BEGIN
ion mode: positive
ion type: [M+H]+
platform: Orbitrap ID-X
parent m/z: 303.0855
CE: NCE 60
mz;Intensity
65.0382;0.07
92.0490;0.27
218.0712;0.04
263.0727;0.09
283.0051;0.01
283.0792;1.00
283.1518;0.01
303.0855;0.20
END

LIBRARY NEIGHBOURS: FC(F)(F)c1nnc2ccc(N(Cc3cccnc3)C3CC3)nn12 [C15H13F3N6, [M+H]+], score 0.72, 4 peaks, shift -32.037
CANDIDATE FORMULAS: C15H9F3N4 (+1.0 ppm), C11H23ClO3S2 (+1.7 ppm), C9H19FN2O4S2 (+4.0 ppm); 27 CHNOPSFCl formulas within 5 ppm
FORMULA: C15H9F3N4
FRAGMENTS: 283.0792 C15H9F2N4+, 263.0727 C15H8FN4+, 218.0712 C14H8N3+
GROUPS: benzene ring, imidazole, trifluoromethyl
SMILES: FC(F)(F)c1nc2ccc(-c3nc4ccccc4[nH]3)cc2[nH]1
